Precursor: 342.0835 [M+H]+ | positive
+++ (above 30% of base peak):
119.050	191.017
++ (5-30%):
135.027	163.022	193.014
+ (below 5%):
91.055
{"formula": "C15H19NO4S2", "precursor_ion": "C15H20NO4S2+", "fragments": "191.017 C10H7O2S+; 163.022 C9H7OS+; 135.027 C8H7S+", "rdbe": "7", "name": "N-[1-(ethanesulfonyl)propan-2-yl]-5-(5-methylfuran-2-yl)thiophene-2-carboxamide", "smiles": "CCS(=O)(=O)CC(C)NC(=O)c1ccc(-c2ccc(C)o2)s1", "instrument": "Bruker timsTOF Pro 2", "collision_energy": "stepped 20/40/60 eV", "ccs": "179.3"}
